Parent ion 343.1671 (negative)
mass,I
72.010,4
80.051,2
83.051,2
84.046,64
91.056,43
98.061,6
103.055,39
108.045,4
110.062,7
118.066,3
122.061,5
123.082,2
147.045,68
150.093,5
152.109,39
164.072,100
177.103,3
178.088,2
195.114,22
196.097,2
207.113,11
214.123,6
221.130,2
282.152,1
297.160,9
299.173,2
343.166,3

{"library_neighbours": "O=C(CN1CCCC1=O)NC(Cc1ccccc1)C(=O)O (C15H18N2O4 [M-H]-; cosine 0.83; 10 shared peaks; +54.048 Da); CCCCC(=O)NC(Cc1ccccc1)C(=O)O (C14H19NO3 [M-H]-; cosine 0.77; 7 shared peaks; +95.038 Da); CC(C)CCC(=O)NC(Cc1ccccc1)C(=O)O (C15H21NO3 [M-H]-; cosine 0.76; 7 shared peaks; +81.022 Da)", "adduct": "[M-H]-", "formula": "C19H24N2O4", "precursor_ion": "C19H23N2O4-", "fragments": "164.072 C9H10NO2-, 147.045 C9H7O2-, 103.055 C8H7-, 91.056 C7H7-, 84.046 C4H6NO-", "rdbe": "9", "smiles": "O=C(C1CC1)N1CCC(C(=O)NC(Cc2ccccc2)C(=O)O)CC1", "name": "2-[(1-cyclopropanecarbonylpiperidin-4-yl)formamido]-3-phenylpropanoic acid", "instrument": "Bruker timsTOF Pro 2", "collision_energy": "40 eV", "ccs": "189.9"}
